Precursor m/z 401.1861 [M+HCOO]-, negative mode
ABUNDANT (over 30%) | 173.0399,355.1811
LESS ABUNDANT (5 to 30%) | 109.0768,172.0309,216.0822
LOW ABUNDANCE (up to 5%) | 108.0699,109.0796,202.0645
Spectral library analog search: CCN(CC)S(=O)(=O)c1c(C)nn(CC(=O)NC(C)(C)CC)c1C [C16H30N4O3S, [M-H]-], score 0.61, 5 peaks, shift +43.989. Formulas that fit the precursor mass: C16H28N4O3S (-0.9 ppm), C9H22F6N8 (+2.1 ppm), C12H28N4O8 (-7.9 ppm), C10H26FN8O3P (+8.3 ppm); 48 CHNOPSFCl formulas within 10 ppm. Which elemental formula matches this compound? C16H28N4O3S. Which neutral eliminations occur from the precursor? CH2O2 (formic acid from the adduct) to 355.1811. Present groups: amide; sulfonamide; pyrazole. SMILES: Cc1nn(CC(=O)NCC2CCCCC2)c(C)c1S(=O)(=O)N(C)C. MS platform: Bruker timsTOF Pro 2. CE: 20/40/60 eV combined. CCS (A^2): 197.5.
